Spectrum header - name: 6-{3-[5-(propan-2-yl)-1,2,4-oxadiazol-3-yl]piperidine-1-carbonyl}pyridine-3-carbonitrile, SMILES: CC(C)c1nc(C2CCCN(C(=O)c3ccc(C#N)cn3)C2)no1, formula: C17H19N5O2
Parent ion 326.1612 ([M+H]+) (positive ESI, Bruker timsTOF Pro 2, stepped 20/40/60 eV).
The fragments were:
76.019 53 C5H2N+
103.030 472 C6H3N2+
109.077 128 C6H9N2+
121.040 33 C6H5N2O+
131.024 78 C7H3N2O+
227.094 25 C12H11N4O+
238.109 166 C13H12N5+
239.103 46
256.120 999 C13H14N5O+
326.162 363 C17H20N5O2+
